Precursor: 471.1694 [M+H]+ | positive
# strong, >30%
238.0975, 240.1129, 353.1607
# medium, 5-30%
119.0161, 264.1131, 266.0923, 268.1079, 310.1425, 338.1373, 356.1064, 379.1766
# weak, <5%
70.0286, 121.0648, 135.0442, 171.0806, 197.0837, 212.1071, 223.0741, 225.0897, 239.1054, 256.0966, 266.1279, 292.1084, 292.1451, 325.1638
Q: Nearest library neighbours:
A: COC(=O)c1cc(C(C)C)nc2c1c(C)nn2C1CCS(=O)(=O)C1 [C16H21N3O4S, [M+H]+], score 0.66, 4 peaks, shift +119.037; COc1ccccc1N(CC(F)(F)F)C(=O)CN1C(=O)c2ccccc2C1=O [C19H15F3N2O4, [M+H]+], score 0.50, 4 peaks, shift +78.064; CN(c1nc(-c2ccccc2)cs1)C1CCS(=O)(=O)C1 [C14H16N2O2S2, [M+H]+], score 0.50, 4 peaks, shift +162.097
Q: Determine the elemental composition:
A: C23H26N4O5S
Q: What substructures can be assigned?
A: amide, sulfone, methoxy, benzene ring, pyridine, morpholine, pyrazole
Q: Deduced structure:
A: c1(-c2cc(C(=O)N3CCOCC3)c3c(C)nn(C4CCS(=O)(=O)C4)c3n2)ccc(OC)cc1
Q: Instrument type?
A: Orbitrap ID-X
Q: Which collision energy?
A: NCE 60%
